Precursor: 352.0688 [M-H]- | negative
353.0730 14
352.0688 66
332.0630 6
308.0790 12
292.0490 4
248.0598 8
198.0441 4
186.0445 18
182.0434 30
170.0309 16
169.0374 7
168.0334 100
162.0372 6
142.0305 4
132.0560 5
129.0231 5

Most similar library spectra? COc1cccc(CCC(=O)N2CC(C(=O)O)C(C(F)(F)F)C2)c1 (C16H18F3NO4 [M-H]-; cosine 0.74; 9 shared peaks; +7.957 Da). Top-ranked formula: C13H15ClF3N3O3. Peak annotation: 186.0445 C7H9ClN3O-, 182.0434 C6H7F3NO2-, 168.0334 C7H7ClN3-. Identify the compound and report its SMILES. Cc1nn(CC(=O)N2CC(C(=O)O)C(C(F)(F)F)C2)c(C)c1Cl. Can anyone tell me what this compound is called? (3S,4S)-1-[2-(4-chloro-3,5-dimethyl-1H-pyrazol-1-yl)acetyl]-4-(trifluoromethyl)pyrrolidine-3-carboxylic acid. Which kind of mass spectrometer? Bruker timsTOF Pro 2. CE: stepped 20/40/60 eV. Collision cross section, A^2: 175.0.
